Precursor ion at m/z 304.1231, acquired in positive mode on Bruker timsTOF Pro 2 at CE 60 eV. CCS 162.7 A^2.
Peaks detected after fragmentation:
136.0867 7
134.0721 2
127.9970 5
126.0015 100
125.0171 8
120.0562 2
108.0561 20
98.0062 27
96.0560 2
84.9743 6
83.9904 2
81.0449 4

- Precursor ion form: [M+H]+
- Parent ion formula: C14H18N5OS+
- Top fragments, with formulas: 126.0015 C5H4NOS+, 108.0561 C5H6N3+, 98.0062 C4H4NS+
- Neutral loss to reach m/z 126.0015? C9H14N4
- Neutral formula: C14H17N5OS
- What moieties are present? amide, aniline nitrogen, thiazole
- Deduced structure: Cc1nc(C(=O)N2CCCN(c3cccnn3)CC2)cs1
